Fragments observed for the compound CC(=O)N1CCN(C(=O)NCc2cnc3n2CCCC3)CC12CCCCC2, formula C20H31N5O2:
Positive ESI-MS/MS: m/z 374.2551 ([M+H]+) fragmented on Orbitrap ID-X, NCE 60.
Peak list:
| m/z | rel. int. |
|---|---|
| 86.060 | 2 |
| 87.055 | 3 |
| 99.055 | 3 |
| 123.091 | 34 |
| 135.092 | 100 |
| 178.098 | 46 |
